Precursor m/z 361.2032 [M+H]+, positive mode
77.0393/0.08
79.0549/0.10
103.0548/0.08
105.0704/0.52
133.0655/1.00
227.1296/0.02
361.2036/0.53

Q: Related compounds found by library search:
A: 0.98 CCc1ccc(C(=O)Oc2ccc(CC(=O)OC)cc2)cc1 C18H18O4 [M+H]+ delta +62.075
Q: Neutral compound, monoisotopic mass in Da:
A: 360.1950
Q: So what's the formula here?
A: C22H24N4O
Q: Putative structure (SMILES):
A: Cc1cc(C)cc(C(=O)N2CCC(c3nc(-c4ccccc4)n[nH]3)CC2)c1
Q: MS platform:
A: Bruker timsTOF Pro 2
Q: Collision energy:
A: 20/40/60 eV combined
Q: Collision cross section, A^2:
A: 191.8
